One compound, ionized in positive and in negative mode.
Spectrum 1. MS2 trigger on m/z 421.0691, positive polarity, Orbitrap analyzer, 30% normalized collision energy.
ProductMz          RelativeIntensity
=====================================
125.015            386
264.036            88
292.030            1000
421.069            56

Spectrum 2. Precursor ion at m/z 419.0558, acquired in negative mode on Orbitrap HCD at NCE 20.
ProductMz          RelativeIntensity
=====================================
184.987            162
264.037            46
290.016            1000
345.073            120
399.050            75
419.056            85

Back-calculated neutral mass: 420.0618 from 421.0691 as [M+H]+, 420.0631 from 419.0558 as [M-H]-.
1. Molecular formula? C19H15ClF2N4OS
2. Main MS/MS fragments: from the [M+H]+ precursor, 264.036 C12H11ClN3S+, 125.015 C7H6Cl+
3. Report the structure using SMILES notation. c1cc(Cl)ccc1CNc1cc(SCC(=O)Nc2cc(F)ccc2F)ncn1
